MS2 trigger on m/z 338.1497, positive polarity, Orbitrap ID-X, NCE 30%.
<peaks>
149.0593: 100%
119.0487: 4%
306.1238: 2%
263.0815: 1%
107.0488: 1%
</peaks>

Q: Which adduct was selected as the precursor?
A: [M+H]+
Q: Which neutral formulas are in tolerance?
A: C9H17F2N9O3 (+0.5 ppm), C19H19N3O3 (-0.6 ppm), C13H24ClF4NO2 (-2.2 ppm); 24 CHNOPSFCl formulas within 5 ppm
Q: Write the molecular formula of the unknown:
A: C19H19N3O3
Q: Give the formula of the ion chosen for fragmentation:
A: C19H20N3O3+
Q: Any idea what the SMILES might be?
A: COCc1cccc(C(=O)N(C)Cc2nc(=O)c3ccccc3[nH]2)c1
Q: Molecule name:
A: 3-(methoxymethyl)-N-methyl-N-[(4-oxo-3,4-dihydroquinazolin-2-yl)methyl]benzamide
